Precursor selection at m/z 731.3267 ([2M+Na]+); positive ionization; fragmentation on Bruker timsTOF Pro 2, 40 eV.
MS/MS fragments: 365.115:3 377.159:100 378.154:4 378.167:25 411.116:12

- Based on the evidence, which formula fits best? C19H22N4O3
